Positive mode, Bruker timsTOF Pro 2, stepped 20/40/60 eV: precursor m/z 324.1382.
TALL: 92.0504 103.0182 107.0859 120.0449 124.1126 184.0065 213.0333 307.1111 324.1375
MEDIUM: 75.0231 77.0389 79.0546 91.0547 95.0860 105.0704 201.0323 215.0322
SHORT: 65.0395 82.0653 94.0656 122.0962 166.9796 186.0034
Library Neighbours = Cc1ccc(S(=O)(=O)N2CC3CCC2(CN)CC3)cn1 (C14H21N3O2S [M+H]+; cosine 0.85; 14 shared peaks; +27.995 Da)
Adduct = [M+H]+
Formula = C15H21N3O3S
Neutral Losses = H3N (ammonia) to 307.1111
Smiles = NCC12CCC(CC1)CN2S(=O)(=O)c1cccc(C(N)=O)c1
